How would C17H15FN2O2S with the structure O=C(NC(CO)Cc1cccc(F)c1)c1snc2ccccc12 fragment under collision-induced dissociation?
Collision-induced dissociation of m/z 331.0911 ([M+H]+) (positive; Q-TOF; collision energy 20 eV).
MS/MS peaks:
- 109.045 = 6 = C7H6F+
- 135.061 = 15 = C9H8F+
- 136.022 = 38 = C7H6NS+
- 152.088 = 24 = C9H11FN+
- 162.001 = 66 = C8H4NOS+
- 313.081 = 8 = C17H14FN2OS+
- 331.091 = 100 = C17H16FN2O2S+
Ion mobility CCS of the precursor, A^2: 173.3
